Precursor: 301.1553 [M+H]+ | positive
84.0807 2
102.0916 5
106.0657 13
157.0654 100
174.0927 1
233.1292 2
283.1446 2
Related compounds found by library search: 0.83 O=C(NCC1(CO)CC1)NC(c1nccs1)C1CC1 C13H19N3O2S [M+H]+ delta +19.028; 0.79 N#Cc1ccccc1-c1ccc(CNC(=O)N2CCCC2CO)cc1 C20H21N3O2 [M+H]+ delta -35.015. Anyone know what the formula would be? C17H20N2O3. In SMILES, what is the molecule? O=C(NCC1(O)CCC1)NC(c1ccccc1)c1ccco1. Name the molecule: 1-[(furan-2-yl)(phenyl)methyl]-3-[(1-hydroxycyclobutyl)methyl]urea. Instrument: Bruker timsTOF Pro 2. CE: 20 eV. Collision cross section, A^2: 170.1.
